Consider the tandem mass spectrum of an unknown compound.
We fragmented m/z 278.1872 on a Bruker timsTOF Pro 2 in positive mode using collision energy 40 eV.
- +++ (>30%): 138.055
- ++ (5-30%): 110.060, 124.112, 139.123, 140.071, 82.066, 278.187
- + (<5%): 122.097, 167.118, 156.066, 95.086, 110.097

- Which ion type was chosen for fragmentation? [M+H]+
- Which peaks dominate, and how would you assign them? 167.118 C9H15N2O+; 140.071 C7H10NO2+; 139.123 C8H15N2+; 138.055 C7H8NO2+; 124.112 C8H14N+; 122.097 C8H12N+; 110.060 C6H8NO+; 82.066 C5H8N+
- Which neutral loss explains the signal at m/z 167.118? C6H9NO
- Based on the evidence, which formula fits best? C15H23N3O2
- Resolved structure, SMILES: O=C(c1coc(CCC)n1)N1CCC2CNCC2CC1
